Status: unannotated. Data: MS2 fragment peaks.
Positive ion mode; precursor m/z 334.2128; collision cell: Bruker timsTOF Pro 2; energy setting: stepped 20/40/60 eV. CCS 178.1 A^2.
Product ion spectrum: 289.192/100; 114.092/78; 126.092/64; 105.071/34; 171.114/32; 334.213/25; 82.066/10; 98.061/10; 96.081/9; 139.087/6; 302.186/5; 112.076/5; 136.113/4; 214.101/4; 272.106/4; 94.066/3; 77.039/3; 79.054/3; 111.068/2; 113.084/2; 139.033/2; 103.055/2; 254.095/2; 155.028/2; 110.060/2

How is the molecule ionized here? [M+H]+
Give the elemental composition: C18H27N3O3
Q: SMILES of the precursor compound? COCC1(C(N)=O)CCCN1CC(=O)N(C)Cc1ccccc1C
